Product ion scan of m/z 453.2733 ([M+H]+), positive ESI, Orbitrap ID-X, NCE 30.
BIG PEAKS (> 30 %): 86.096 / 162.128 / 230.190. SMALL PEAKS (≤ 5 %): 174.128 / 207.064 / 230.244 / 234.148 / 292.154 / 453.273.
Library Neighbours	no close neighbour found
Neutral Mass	452.2675
Candidate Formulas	C22H36F4N2O3 (-0.4 ppm), C19H37FN4O7 (+3.1 ppm), C27H36N2O4 (-3.3 ppm); 44 CHNOPSFCl formulas within 5 ppm
Formula	C27H36N2O4
Precursor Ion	C27H37N2O4+
Fragments	292.154 C16H22NO4+, 230.190 C16H24N+, 162.128 C11H16N+, 86.096 C5H12N+
Class	Organoheterocyclic compounds > Piperidines > Phenylpiperidines
Smiles	CCOc1cc(CC(=O)NC(CC(C)C)c2ccccc2N2CCCCC2)ccc1C(=O)O
Name	Repaglinide
